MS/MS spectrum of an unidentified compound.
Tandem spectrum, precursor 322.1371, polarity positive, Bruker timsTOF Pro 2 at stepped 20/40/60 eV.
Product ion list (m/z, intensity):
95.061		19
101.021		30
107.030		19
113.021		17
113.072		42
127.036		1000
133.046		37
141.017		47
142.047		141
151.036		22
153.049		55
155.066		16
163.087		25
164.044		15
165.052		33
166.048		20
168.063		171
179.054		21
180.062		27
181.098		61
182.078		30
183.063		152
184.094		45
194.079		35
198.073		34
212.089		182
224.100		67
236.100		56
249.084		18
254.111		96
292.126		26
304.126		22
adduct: [M+H]+
formula: C16H17F2N3O2
smiles: c1(F)ccc(C2OCCC2NCc2noc(C3CC3)n2)cc1F
